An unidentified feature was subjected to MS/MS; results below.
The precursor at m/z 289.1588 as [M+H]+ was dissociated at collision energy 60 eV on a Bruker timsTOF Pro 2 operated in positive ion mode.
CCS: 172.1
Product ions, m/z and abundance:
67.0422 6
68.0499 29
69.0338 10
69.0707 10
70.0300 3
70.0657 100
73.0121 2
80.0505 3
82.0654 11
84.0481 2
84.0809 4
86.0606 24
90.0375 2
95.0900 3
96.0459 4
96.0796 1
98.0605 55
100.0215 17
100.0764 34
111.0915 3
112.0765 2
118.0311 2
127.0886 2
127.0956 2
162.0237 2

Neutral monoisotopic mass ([M+H]+): 289.1588 - 1.0073 = 288.1515 Da
Formula: C13H24N2O3S, +2.6 ppm, RDBE 3 (one of 18 candidates at 10 ppm).
Proposed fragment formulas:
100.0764 C5H10NO+, loss of C8H15NO2S
100.0215 C4H6NS+, loss of C9H19NO3
98.0605 C5H8NO+, loss of C8H17NO2S
86.0606 C4H8NO+, loss of C9H17NO2S
82.0654 C5H8N+, loss of C8H17NO3S
70.0657 C4H8N+, loss of C9H17NO3S; pyrrolinium (proline/pyrrolidine immonium)
68.0499 C4H6N+, loss of C9H19NO3S
Conclusion: 1-(2-cyclopentylethanesulfonyl)-N-methylpyrrolidine-3-carboxamide, C13H24N2O3S, CNC(=O)C1CCN(S(=O)(=O)CCC2CCCC2)C1.
